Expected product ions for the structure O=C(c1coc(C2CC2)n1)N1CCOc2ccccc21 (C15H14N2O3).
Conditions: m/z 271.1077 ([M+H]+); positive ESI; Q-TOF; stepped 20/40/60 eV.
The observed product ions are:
Big peaks: [136.040 [C7H6NO2+]; 271.109 [C15H15N2O3+]]
Mid-size peaks: [80.050 [C5H6N+]; 108.045 [C6H6NO+]; 154.051]
